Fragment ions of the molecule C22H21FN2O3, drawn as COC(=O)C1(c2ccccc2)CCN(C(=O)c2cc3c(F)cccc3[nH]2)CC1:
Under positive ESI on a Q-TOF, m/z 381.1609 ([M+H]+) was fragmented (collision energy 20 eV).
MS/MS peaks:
143.086 / 0.02
160.113 / 0.02
162.035 / 0.09 "C9H5FNO+"
218.118 / 0.22
220.134 / 1.00
246.113 / 0.09 "C14H16NO3+"
321.140 / 0.50 "C20H18FN2O+"
381.162 / 0.61 "C22H22FN2O3+"
